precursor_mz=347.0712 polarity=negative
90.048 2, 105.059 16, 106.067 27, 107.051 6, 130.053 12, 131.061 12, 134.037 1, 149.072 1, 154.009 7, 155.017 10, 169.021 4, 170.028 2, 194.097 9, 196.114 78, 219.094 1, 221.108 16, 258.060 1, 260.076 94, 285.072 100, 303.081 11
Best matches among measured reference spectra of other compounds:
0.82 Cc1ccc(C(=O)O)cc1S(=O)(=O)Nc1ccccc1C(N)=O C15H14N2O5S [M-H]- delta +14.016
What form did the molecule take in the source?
[M-H]-
How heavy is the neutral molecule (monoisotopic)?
348.0780
Formulas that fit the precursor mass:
C16H16N2O5S (+1.4 ppm), C9H13F5N6OS (-2.0 ppm), C15H19Cl2FN2O2 (-6.6 ppm), C8H15ClF2N6O5 (+7.0 ppm); 114 CHNOPSFCl formulas within 10 ppm
Chemical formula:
C16H16N2O5S
Major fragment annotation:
303.081 C15H15N2O3S-; 285.072 C15H13N2O2S-; 260.076 C14H14NO2S-; 155.017 C7H7O2S-; 131.061 C8H7N2-; 130.053 C8H6N2-; 106.067 C7H8N-; 105.059 C7H7N-
Proposed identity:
4-[(2-carbamoyl-3-methylphenyl)sulfamoyl]-2-methylbenzoic acid
What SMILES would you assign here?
Cc1cc(S(=O)(=O)Nc2cccc(C)c2C(N)=O)ccc1C(=O)O
Instrument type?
Bruker timsTOF Pro 2
Energy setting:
40 eV
CCS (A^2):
168.3
